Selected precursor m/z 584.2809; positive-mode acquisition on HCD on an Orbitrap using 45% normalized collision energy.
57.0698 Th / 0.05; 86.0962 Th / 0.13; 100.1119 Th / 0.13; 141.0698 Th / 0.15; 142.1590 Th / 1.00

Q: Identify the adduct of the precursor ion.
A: [M+H]+
Q: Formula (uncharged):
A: C33H43Cl2N3O2
Q: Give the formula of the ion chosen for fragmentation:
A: C33H44Cl2N3O2+
Q: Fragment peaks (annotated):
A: 142.1590 C9H20N+, 141.0698 C11H9+, 100.1119 C6H14N+, 86.0962 C5H12N+, 57.0698 C4H9+
Q: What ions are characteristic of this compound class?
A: 57.0698 = butyl cation
Q: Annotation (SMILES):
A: CC(C)CN(CC(=O)N1CCN(CC(OCc2ccc3ccccc3c2)c2ccc(Cl)cc2Cl)CC1)CC(C)C
